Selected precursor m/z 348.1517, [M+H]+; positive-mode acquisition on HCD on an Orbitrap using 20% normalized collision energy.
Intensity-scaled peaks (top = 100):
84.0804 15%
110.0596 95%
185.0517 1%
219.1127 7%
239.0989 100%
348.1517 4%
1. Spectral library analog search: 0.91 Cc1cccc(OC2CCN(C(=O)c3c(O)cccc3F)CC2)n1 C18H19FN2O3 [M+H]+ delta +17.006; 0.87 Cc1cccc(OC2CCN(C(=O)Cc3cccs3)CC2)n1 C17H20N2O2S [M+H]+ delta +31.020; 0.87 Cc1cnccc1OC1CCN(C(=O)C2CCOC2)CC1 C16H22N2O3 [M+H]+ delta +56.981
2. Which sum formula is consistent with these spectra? C18H19F2N3O2
3. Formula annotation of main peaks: 239.0989 C12H13F2N2O+; 110.0596 C6H8NO+; 84.0804 C5H10N+
4. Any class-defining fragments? 84.0804 = tetrahydropyridinium (piperidine type)
5. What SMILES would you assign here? Cc1cccc(OC2CCN(C(=O)Nc3c(F)cccc3F)CC2)n1
